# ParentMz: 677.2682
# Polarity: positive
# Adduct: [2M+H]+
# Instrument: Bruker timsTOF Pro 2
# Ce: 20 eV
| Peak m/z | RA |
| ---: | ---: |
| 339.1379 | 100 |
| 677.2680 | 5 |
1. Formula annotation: C16H22N2O4S
2. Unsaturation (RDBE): 7
